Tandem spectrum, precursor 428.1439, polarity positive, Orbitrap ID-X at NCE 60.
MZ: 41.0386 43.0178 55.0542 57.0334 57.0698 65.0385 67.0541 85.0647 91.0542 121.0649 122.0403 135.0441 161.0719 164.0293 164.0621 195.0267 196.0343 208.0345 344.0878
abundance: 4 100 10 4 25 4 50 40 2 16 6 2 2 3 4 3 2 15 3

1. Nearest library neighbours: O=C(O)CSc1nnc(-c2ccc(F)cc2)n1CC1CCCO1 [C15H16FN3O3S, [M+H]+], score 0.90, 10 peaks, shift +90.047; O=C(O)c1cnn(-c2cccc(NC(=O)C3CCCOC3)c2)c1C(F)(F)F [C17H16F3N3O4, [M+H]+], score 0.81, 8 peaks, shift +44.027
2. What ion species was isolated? [M+H]+
3. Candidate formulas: C22H22FN3O3S (+0.1 ppm), C18H21N9S2 (+1.1 ppm), C21H21N3O7 (-3.1 ppm), C12H29ClF2N5O3PS (-4.5 ppm); 96 CHNOPSFCl formulas within 5 ppm
4. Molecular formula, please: C22H22FN3O3S
5. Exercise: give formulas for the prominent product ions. 85.0647 C5H9O+; 67.0541 C5H7+; 43.0178 C2H3O+
6. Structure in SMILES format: COc1cccc(C(=O)CSc2nnc(-c3ccc(F)cc3)n2CC2CCCO2)c1
